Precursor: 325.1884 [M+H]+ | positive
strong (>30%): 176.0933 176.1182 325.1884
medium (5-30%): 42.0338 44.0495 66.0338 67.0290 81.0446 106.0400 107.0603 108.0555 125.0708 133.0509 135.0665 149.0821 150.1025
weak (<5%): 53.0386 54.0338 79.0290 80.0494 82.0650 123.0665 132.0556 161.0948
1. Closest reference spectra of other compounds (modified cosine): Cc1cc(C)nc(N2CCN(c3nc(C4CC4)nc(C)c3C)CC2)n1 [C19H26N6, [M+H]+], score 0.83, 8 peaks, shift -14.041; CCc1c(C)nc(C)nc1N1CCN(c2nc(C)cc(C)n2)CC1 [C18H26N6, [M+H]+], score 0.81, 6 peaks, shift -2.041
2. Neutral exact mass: 324.1811
3. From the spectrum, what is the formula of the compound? C16H20N8
4. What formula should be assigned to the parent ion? C16H21N8+
5. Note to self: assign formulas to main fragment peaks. 176.1182 C10H14N3+; 176.0933 C8H10N5+; 150.1025 C8H12N3+; 133.0509 C6H5N4+; 66.0338 C4H4N+
6. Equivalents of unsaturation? 11
7. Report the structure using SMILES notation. Cc1cc(C)nc(N2CCN(c3ncnc4ncn(C)c34)CC2)n1
8. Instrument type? Orbitrap ID-X, MSn scans merged into one pseudo-MS2
9. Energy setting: merged NCE 20/40/45/60
